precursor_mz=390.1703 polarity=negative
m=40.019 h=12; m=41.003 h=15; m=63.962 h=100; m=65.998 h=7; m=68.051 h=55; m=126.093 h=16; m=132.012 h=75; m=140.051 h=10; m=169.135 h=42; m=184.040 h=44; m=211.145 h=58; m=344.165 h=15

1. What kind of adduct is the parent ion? [M+HCOO]-
2. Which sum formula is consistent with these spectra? C15H27N3O4S
3. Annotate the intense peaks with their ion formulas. 344.165 C15H26N3O4S-; 211.145 C11H19N2O2-; 169.135 C9H17N2O-; 132.012 C4H6NO2S-; 126.093 C7H12NO-; 68.051 C4H6N-; 63.962 O2S-; 41.003 C2HO-
4. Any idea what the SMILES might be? CC(C)N1C(=O)CN(C(=O)CC2(C)CCS(=O)(=O)N2)CC1(C)C
5. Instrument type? Orbitrap ID-X, MSn scans merged into one pseudo-MS2
6. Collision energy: merged NCE 20/30/40/60
